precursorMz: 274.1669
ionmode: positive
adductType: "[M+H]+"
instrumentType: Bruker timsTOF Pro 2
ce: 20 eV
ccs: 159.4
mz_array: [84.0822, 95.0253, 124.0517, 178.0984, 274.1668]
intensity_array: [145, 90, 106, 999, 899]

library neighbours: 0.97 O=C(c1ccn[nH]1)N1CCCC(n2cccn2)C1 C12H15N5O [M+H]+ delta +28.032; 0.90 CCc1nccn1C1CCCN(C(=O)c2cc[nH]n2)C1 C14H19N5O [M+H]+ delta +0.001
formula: C14H19N5O
diagnostic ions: 84.0822 = tetrahydropyridinium (piperidine type)
smiles: Cc1cc(C)n(C2CCCN(C(=O)c3cc[nH]n3)C2)n1
name: 3-(3,5-dimethyl-1H-pyrazol-1-yl)-1-(1H-pyrazole-3-carbonyl)piperidine
